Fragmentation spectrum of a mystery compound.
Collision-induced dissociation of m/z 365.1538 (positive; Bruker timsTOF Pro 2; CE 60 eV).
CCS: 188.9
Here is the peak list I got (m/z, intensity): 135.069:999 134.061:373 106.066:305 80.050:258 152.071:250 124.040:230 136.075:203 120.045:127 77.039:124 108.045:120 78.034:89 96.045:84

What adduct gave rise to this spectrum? [M+H]+. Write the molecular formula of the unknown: C18H24N2O4S. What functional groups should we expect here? sulfonamide; benzene ring; pyridine. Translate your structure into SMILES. c1cccc(OCCCn2cc(S(=O)(=O)N(CC)CC)ccc2=O)c1. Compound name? N,N-diethyl-6-oxo-1-(3-phenoxypropyl)-1,6-dihydropyridine-3-sulfonamide.
